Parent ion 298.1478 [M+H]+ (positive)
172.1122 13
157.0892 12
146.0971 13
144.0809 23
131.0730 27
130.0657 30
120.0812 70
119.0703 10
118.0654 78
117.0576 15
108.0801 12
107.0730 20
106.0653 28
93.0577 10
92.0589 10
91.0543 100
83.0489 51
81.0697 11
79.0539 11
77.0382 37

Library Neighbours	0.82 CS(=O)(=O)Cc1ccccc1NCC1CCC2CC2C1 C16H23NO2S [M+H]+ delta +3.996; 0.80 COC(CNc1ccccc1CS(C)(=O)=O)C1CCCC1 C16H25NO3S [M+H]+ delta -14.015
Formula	C15H23NO3S
Precursor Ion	C15H24NO3S+
Smiles	CS(=O)(=O)Cc1ccccc1NCCC1CCOCC1
Instrument	Bruker timsTOF Pro 2
Collision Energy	60 eV
Ccs	167.7
